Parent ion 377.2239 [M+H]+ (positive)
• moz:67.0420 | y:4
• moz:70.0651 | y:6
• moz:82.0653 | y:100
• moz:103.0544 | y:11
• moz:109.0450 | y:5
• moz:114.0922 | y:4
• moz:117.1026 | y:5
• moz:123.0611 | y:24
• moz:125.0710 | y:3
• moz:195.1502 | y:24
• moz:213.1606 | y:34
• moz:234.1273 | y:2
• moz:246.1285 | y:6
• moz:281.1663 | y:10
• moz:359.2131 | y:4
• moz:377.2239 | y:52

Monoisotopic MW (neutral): 376.2162
Molecular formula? C21H29FN2O3
Diagnostic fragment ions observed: 109.0450 = fluorobenzyl; 70.0651 = pyrrolinium (proline/pyrrolidine immonium)
Functional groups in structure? amide, alcohol, benzene ring, pyrrolidine, aryl fluoride
Structure, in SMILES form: C(=O)(CC1(C)CC1)NCC1(O)CCN(C(=O)CC(C)c2cccc(F)c2)C1
Which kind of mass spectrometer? Bruker timsTOF Pro 2
Collision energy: 20/40/60 eV combined
Collision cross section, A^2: 185.3
